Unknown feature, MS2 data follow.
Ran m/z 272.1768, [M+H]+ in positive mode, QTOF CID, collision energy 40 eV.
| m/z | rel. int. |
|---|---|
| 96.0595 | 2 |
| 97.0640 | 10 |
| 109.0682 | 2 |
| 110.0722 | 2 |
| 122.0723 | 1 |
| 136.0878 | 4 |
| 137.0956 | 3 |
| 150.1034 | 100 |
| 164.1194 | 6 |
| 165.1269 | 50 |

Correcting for [M+H]+, the parent compound comes out at 272.1768 - 1.0073 = 271.1695 Da.
9 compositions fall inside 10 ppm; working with C16H21N3O (+3.9 ppm; RDBE 8).
So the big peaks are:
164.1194 C9H14N3+, loss of C7H8O
150.1034 C8H12N3+, loss of C8H10O
136.0878 C7H10N3+, loss of C9H12O
Everything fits C1CC(C)(C)Cn2c1nnc2COc1cccc(C)c1, a C16H21N3O molecule.
